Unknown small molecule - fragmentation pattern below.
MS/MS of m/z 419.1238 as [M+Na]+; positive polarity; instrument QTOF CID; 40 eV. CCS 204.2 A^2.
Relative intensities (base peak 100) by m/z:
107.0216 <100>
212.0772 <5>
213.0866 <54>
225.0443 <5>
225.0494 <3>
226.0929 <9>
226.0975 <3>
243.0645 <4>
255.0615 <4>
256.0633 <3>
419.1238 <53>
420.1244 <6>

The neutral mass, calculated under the [M+Na]+ assumption, is 419.1238 - 22.9892 = 396.1346 Da.
formula_candidates=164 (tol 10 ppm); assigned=C21H21ClN4O2; error=-1.8 ppm; rdbe=13
Peak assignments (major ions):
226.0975 C13H12N3O+, loss of C8H9ClNNaO
226.0929 C11H13N3NaO+, loss of C10H8ClNO
107.0216 C3H4N2NaO+, loss of C18H17ClN2O
Assigned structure C1CNC(=O)N1Cc1ccccc1NCc1nc(C)c(-c2ccc(Cl)cc2)o1; molecular formula C21H21ClN4O2.
Caveat: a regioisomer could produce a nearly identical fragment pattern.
